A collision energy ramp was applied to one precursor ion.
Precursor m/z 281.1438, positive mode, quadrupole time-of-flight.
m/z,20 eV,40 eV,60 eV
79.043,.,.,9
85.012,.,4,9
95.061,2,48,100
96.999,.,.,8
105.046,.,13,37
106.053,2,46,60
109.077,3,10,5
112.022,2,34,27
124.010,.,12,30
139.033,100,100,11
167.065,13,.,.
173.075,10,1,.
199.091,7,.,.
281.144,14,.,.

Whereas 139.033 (C6H7N2S+) is the most intense fragment under gentle conditions, 95.061 (C5H7N2+) prevails under harsh ones.
In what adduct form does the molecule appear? [M+H]+
Annotate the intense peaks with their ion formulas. 167.065 C8H11N2S+; 139.033 C6H7N2S+; 124.010 C5H4N2S+; 112.022 C5H6NS+; 106.053 C6H6N2+; 105.046 C6H5N2+; 95.061 C5H7N2+
Which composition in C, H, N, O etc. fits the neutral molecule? C13H20N4OS
So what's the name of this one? N-cyclopropyl-2-[3-(1-methyl-1H-pyrazol-4-yl)thiomorpholin-4-yl]acetamide
Inferred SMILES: Cn1cc(C2CSCCN2CC(=O)NC2CC2)cn1
